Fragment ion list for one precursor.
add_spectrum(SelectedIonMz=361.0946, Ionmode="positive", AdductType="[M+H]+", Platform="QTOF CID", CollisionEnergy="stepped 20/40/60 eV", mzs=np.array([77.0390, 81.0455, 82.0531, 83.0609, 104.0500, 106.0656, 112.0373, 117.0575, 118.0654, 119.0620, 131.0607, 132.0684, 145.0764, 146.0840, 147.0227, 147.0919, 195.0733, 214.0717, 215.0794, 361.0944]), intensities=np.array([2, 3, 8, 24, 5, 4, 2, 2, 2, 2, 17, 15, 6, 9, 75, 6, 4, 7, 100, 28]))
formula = C14H15F3N4O2S
smiles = n1(C)cc(S(=O)(=O)N2CCN(CC(F)(F)F)c3ccccc32)cn1
